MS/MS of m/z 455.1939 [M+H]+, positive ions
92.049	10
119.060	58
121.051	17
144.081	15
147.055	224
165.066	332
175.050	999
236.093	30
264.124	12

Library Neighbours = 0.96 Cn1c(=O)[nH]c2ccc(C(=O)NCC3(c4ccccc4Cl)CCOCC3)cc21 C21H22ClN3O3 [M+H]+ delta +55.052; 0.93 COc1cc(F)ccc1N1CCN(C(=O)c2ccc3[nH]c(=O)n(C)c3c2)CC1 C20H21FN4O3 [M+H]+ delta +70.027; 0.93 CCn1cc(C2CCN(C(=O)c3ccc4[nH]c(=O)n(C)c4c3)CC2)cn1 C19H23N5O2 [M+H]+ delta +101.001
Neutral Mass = 454.1866
Formula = C24H22N8O2
Fragments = 175.050 C9H7N2O2+; 147.055 C8H7N2O+; 119.060 C7H7N2+
Smiles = Cn1c(=O)[nH]c2ccc(C(=O)NCCC3CN(c4ncnc5[nH]ncc45)c4ccccc43)cc21
Instrument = Orbitrap ID-X
Collision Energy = NCE 60
